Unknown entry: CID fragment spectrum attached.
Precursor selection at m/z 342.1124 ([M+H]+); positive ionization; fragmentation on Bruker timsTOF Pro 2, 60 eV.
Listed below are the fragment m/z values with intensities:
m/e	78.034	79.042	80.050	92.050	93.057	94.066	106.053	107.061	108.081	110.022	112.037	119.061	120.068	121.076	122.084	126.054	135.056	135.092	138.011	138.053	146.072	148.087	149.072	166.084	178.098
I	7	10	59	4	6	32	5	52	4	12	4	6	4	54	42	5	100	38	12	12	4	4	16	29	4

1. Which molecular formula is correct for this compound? C17H16ClN5O
2. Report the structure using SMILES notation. c1(Cl)ccccc1-n1cc(NC(=O)c2ccc(N(C)C)nc2)cn1
3. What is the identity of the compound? N-[1-(2-chlorophenyl)-1H-pyrazol-4-yl]-6-(dimethylamino)pyridine-3-carboxamide
